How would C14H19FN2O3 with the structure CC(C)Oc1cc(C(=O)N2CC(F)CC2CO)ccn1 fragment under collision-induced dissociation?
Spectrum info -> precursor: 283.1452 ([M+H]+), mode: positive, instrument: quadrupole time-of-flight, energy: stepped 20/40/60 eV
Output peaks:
INTENSE (above 30% of base peak): 241.0999
MODERATE (5-30%): 94.0296	122.0247	223.0886
FAINT (below 5%): 95.0371	102.0721	140.0349	283.1458
Ion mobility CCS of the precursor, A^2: 166.7
